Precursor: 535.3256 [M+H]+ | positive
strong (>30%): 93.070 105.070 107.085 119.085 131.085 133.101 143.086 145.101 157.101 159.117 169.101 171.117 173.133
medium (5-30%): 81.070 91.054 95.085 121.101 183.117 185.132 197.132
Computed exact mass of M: 534.3193. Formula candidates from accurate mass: C19H48ClFN10S2 (+1.1 ppm), C30H46O8 (-1.8 ppm), C31H44F2O5 (+4.9 ppm); 91 CHNOPSFCl formulas within 5 ppm. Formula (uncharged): C30H46O8. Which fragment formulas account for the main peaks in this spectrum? 171.117 C13H15+; 159.117 C12H15+; 157.101 C12H13+; 145.101 C11H13+; 133.101 C10H13+; 131.085 C10H11+; 119.085 C9H11+; 105.070 C8H9+. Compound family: Lipids and lipid-like molecules > Prenol lipids > Sesterterpenoids. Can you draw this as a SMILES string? CC1(CO)CC(O)C2(C(=O)O)CCC34CC3(C=CC3C5(C)C(O)C(O)C(O)C(C)(CO)C5CCC34C)C2C1. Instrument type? Orbitrap ID-X. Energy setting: 60% (normalized).
